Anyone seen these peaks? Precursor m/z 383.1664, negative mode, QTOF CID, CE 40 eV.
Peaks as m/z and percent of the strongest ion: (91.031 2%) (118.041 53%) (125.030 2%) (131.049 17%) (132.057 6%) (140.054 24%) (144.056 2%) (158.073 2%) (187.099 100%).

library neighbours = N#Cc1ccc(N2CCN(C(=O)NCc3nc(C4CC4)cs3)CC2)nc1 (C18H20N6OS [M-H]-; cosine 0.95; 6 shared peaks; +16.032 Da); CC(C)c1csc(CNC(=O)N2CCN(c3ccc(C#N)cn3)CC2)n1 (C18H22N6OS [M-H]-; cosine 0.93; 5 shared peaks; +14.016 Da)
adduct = [M-H]-
candidate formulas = C14H27F2N4O4P (-0.3 ppm), C19H24N6OS (+1.2 ppm), C16H31ClFN2O3P (-2.1 ppm), C18H25F5O3 (+3.4 ppm), C16H30FO7P (+6.1 ppm); 89 CHNOPSFCl formulas within 10 ppm
formula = C19H24N6OS
fragments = 187.099 C10H11N4-, 140.054 C7H10NS-, 132.057 C7H6N3-, 118.041 C6H4N3-
groups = nitrile, urea, pyridine, piperazine, thiazole
smiles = CC(C)(C)c1csc(CNC(=O)N2CCN(c3ccc(C#N)cn3)CC2)n1
